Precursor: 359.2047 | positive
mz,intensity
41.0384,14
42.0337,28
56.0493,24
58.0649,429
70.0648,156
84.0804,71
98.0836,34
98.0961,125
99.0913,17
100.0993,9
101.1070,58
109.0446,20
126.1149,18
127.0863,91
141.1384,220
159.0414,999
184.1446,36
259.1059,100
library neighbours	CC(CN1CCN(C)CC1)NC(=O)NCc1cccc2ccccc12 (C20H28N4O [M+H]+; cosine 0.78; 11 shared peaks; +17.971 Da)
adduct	[M+H]+
neutral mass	358.1980
formula	C17H25F3N4O
smiles	CC(CN1CCN(C)CC1)NC(=O)NCc1cccc(C(F)(F)F)c1
instrument	Orbitrap ID-X
collision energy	NCE 60
